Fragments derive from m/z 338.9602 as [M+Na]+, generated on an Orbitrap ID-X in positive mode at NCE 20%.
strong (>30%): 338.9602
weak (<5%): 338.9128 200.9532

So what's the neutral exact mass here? 315.9709
What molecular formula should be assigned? C10H9IN2O2
Proper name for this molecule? ethyl 3-iodoimidazo[1,2-a]pyridine-8-carboxylate
What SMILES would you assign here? c1ccc(C(=O)OCC)c2ncc(I)n12
